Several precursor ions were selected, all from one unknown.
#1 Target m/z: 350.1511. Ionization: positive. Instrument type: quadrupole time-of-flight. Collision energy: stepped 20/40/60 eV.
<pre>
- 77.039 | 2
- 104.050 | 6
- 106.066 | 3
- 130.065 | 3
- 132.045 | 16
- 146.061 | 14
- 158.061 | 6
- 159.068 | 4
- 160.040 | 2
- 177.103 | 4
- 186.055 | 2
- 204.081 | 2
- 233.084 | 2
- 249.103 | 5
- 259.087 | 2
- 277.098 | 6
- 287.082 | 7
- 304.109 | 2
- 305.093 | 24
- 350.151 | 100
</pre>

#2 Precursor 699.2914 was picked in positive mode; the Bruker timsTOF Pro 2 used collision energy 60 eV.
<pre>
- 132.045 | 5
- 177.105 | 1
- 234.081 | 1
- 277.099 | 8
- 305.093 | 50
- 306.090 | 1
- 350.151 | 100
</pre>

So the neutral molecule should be 349.1438 from 350.1511 as [M+H]+, 349.1421 from 699.2914 as [2M+H]+.
- From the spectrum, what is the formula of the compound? C20H19N3O3
- Write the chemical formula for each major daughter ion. from the [M+H]+ precursor, 305.093 C18H13N2O3+; 287.082 C18H11N2O2+; 146.061 C9H8NO+; 132.045 C8H6NO+; 104.050 C7H6N+
- Which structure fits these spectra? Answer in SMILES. CCNC(=O)c1cccc(NC(=O)Cn2ccc(=O)c3ccccc32)c1
- Known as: N-ethyl-3-[2-(4-oxo-1,4-dihydroquinolin-1-yl)acetamido]benzamide
